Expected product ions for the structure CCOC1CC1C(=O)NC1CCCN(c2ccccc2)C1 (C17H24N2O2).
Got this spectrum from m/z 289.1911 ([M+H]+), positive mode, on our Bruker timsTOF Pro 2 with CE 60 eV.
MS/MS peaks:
#m/z (Th)	INTENSITY (%)	Ion
77.0395	93.9	C6H5+
104.0502	100.0	C7H6N+
117.0576	24.1	C8H7N+
118.0654	49.1	C8H8N+
130.0657	70.3	C9H8N+
132.0816	55.0	C9H10N+
158.0972	44.2	C11H12N+
160.1134	26.2	C11H14N+
Collision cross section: 170.2
